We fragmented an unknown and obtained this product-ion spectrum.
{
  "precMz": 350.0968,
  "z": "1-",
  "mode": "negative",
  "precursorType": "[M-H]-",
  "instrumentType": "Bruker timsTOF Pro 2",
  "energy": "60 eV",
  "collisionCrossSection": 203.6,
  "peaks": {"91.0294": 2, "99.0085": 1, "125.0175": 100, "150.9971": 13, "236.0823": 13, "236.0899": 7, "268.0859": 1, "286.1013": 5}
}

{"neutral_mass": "351.1041", "formula": "C19H17N3O2S", "rdbe": "13", "smiles": "Cc1c(C(=O)Nc2nc3c(s2)COCC3)cccc1-c1ccccn1"}
